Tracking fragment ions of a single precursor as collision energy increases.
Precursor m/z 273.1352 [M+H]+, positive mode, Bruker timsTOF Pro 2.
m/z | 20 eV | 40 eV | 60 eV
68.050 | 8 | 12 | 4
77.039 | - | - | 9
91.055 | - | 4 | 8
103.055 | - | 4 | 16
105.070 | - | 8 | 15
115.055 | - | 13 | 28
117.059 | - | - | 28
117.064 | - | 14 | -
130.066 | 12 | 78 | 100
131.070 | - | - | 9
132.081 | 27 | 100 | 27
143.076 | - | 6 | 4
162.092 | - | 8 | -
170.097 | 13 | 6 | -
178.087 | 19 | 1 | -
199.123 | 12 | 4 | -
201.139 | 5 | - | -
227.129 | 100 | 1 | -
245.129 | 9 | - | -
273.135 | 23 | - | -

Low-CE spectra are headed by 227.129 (C13H15N4+); high-CE spectra are headed by 130.066 (C9H8N+).
Formula: C14H16N4O2
Smiles: N1(Cc2cn(C)nn2)Cc2ccccc2CC1C(=O)O
